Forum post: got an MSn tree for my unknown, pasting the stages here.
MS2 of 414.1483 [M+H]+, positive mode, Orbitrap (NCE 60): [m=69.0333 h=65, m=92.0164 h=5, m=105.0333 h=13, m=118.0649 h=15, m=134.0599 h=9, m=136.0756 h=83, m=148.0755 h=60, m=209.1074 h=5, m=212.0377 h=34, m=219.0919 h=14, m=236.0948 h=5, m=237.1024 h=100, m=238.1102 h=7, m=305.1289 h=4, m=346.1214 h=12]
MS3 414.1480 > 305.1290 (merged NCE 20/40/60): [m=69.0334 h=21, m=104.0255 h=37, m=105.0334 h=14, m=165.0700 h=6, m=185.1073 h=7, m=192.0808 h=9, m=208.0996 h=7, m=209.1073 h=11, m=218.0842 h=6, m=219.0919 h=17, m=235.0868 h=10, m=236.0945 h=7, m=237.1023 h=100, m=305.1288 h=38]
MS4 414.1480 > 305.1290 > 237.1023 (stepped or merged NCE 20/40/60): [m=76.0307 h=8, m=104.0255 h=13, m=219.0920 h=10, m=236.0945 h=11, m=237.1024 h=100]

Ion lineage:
C21H24N3O4S+ -(C2H7NO2S)-> C19H17N2O2+ -(C4H4O)-> C15H13N2O+
Molecular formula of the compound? C21H23N3O4S
Translate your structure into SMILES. CN(C)S(=O)(=O)c1ccc(C(=O)Nc2ccc3c(c2)N(C(=O)C2CC2)CC3)cc1
